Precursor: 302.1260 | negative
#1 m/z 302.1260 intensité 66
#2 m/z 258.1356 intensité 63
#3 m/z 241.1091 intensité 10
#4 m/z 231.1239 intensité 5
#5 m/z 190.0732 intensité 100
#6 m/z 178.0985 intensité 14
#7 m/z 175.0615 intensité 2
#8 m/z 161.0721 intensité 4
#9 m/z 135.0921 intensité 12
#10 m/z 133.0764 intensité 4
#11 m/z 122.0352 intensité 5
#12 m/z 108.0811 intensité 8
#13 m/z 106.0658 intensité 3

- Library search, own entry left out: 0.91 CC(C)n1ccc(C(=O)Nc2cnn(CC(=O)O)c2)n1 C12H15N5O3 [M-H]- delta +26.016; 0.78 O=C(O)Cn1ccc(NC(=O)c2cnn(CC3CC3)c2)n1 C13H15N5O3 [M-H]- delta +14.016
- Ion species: [M-H]-
- Possible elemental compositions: C14H17N5O3 (+0.5 ppm), C14H25NO2S2 (+2.0 ppm), C12H22N3O4P (-5.0 ppm), C8H22ClN5O5 (+7.7 ppm), C14H22FNO3S (+9.3 ppm); 29 CHNOPSFCl formulas within 10 ppm
- Molecular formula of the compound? C14H17N5O3
- Compute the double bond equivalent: 9
- Compound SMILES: O=C(O)Cn1cc(NC(=O)c2ccn(C3CCCC3)n2)cn1
- Which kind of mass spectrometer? Bruker timsTOF Pro 2
- Which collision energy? 20/40/60 eV combined
- Collision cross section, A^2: 183.3
